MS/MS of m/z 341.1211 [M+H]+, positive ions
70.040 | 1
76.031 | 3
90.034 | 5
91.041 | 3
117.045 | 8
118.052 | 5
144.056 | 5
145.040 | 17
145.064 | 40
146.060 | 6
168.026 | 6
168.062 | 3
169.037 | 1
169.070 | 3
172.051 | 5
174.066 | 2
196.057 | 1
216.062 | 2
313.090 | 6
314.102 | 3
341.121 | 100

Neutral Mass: 340.1136
Formula: C18H14F2N4O
Fragments: 313.090 C16H11F2N4O+; 168.026 C8H4F2NO+; 146.060 C9H8NO+; 145.064 C10H9O+; 144.056 C8H6N3+
Smiles: O=C(c1cccc(-n2cncn2)c1)N1CCCc2cc(F)c(F)cc21
Instrument: Bruker timsTOF Pro 2
Collision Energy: stepped 20/40/60 eV
Ccs: 183.2
